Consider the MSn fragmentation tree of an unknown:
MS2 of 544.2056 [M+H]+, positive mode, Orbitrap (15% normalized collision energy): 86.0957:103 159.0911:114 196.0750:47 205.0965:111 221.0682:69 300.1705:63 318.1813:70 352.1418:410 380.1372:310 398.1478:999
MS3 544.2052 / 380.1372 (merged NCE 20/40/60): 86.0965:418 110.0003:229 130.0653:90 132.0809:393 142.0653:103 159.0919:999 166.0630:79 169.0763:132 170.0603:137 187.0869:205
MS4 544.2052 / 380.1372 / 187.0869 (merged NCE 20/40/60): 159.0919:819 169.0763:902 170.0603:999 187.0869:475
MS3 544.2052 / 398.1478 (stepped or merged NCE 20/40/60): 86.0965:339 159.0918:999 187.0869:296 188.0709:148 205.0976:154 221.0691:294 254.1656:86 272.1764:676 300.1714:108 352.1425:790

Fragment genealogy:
C23H35N3O10P+, minus C6H12O5 gives C17H23N3O5P+, minus C6H12NO4P gives C11H11N2O+
C23H35N3O10P+, minus C6H10O4 gives C17H25N3O6P+
So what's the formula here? C23H34N3O10P
Identify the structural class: Organic acids and derivatives > Carboxylic acids and derivatives > Amino acids, peptides, and analogues
Known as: phosphoramidon
Resolved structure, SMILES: CC(C)CC(NP(=O)(O)OC1OC(C)C(O)C(O)C1O)C(=O)NC(Cc1c[nH]c2ccccc12)C(=O)O
Family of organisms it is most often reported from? Streptomycetaceae
